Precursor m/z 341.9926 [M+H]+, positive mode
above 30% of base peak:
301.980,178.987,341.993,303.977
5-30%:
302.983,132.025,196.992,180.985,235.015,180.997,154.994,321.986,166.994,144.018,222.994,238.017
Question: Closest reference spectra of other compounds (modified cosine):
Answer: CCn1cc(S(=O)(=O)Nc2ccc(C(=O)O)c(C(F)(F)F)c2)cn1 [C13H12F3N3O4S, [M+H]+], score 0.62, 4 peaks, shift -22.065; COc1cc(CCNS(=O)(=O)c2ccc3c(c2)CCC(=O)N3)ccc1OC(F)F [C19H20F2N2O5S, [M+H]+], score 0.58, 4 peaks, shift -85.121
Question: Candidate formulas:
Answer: C10H7ClF3N3O3S (+1.3 ppm), C10H5Cl2F4N5 (-1.4 ppm), C16H8ClN3S2 (+1.5 ppm), C8H11Cl2F2NO7 (-8.0 ppm); 97 CHNOPSFCl formulas within 10 ppm
Question: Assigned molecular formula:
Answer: C10H7ClF3N3O3S
Question: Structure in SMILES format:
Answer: c1(Cl)ccc(S(=O)(=O)Nc2noc(C)n2)c(C(F)(F)F)c1
Question: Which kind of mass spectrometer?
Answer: Bruker timsTOF Pro 2
Question: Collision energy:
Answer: 20/40/60 eV combined
Question: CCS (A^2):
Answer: 162.2
